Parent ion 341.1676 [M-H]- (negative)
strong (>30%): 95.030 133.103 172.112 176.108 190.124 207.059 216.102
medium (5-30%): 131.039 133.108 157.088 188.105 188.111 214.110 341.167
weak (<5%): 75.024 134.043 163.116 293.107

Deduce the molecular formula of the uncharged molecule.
C20H23FN2O2
Key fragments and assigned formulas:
190.124 C12H16NO-; 172.112 C12H14N-; 95.030 C6H4F-
Which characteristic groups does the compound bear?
amide; benzene ring; aryl fluoride
Putative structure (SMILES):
CC(C)(C)c1ccc(C(=O)NCC(=O)NCc2ccc(F)cc2)cc1
MS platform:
Bruker timsTOF Pro 2
Energy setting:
40 eV
CCS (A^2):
192.1
